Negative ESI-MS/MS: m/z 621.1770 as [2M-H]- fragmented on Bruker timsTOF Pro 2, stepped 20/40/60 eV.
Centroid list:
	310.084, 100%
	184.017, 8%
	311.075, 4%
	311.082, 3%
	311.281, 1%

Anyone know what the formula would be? C15H18ClNO4. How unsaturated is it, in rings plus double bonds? 7. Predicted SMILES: COc1cc(C(=O)NC2CCC(C(=O)O)CC2)ccc1Cl.
